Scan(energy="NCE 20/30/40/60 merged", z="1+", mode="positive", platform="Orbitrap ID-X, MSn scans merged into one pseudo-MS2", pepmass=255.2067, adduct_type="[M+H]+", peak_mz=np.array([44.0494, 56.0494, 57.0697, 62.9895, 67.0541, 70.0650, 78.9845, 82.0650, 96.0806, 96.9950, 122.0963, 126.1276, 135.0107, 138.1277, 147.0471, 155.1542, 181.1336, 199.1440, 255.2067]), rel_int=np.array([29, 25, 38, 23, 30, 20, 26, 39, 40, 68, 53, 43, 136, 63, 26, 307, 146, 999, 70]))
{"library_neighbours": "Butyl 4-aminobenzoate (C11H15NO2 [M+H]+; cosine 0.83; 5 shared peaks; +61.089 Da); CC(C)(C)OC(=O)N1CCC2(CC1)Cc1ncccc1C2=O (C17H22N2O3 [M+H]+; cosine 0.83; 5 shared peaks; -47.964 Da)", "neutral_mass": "254.1994", "candidate_formulas": "C14H26N2O2 (0.0 ppm)", "formula": "C14H26N2O2", "precursor_ion": "C14H27N2O2+", "fragments": "199.1440 C10H19N2O2+; 181.1336 C10H17N2O+; 155.1542 C9H19N2+; 138.1277 C9H16N+; 126.1276 C8H16N+; 122.0963 C8H12N+; 96.0806 C6H10N+; 82.0650 C5H8N+", "smiles": "CC(C)(C)OC(=O)N1CC(CC2CCNCC2)C1"}
